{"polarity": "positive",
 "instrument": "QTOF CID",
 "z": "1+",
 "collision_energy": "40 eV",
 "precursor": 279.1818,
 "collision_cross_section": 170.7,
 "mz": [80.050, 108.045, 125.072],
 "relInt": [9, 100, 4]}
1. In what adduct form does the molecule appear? [M+H]+
2. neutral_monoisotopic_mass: 278.1743
3. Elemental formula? C14H22N4O2
4. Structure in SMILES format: CN(C)C(=O)CN1CCN(C(=O)c2cccn2C)CC1
